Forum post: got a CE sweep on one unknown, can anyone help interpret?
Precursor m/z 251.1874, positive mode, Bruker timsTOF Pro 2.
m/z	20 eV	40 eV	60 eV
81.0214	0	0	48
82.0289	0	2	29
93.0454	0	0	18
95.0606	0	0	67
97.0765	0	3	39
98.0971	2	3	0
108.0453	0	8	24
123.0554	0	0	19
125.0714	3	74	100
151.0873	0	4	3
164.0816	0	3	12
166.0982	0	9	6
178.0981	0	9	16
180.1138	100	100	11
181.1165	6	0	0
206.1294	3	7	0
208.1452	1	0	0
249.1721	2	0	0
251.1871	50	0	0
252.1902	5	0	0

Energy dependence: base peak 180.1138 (C9H14N3O+) at low CE -> 125.0714 (C6H9N2O+) at high CE.
Question: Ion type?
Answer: [M+H]+
Question: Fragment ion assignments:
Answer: 180.1138 C9H14N3O+, 178.0981 C9H12N3O+, 164.0816 C8H10N3O+, 125.0714 C6H9N2O+, 123.0554 C6H7N2O+, 108.0453 C6H6NO+, 97.0765 C5H9N2+, 95.0606 C5H7N2+
Question: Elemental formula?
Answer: C13H22N4O
Question: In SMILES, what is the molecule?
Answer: CCN1CCN(c2nc(C)nc(OC)c2C)CC1
